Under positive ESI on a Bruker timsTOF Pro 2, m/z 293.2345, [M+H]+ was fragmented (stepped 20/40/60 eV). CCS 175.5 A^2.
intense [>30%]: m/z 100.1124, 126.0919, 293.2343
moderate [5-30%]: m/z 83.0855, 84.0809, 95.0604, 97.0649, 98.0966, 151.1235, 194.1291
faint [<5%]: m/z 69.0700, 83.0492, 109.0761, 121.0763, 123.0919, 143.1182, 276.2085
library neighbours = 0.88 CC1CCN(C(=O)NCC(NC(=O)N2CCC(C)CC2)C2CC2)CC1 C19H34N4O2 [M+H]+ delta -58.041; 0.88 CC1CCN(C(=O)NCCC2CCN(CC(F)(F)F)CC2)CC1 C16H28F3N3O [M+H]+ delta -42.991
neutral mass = 292.2263
formula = C16H28N4O
fragments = 126.0919 C7H12NO+, 100.1124 C6H14N+, 83.0855 C6H11+
smiles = CC(C)C(CNC(=O)N1CCC(C)(C)C1)c1ccnn1C
